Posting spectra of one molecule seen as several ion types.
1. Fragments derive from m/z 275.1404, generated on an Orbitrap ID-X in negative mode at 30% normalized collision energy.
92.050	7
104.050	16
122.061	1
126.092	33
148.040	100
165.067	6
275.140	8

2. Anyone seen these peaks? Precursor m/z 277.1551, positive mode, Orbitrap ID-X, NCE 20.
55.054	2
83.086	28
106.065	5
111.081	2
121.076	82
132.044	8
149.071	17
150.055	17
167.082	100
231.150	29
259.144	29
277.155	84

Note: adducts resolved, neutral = 276.1477 from 275.1404 as [M-H]-, 276.1478 from 277.1551 as [M+H]+.
1. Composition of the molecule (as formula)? C15H20N2O3
2. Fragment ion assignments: from the [M+H]+ precursor, 259.144 C15H19N2O2+, 231.150 C14H19N2O+, 167.082 C8H11N2O2+, 121.076 C7H9N2+, 83.086 C6H11+
3. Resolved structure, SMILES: O=C(NC(Cc1ccccn1)C(=O)O)C1CCCCC1
